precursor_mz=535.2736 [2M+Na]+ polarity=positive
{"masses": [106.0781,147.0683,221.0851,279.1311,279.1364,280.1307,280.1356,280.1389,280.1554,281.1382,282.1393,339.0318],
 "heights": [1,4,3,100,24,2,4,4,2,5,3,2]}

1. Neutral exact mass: 256.1423
2. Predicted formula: C12H20N2O4
3. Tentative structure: N1(C(C)C)CC(C(=O)NCC(=O)OCC)CC1=O
4. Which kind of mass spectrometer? Bruker timsTOF Pro 2
5. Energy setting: 40 eV
6. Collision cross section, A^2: 223.9
